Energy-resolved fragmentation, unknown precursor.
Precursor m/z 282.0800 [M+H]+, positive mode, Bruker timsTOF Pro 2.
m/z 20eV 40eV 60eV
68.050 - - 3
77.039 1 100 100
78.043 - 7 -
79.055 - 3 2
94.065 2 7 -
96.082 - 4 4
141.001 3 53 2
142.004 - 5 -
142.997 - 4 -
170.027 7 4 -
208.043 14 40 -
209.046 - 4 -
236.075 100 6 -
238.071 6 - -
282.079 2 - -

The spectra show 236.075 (C12H14NO2S+) as the strongest signal at low energy, with 77.039 (C6H5+) taking its place at high energy.
Fragments	236.075 C12H14NO2S+; 208.043 C10H10NO2S+; 141.001 C6H5O2S+; 77.039 C6H5+
Formula	C13H15NO4S
Smiles	S(=O)(=O)(c1ccccc1)N1C2CCC(C2)C1C(=O)O
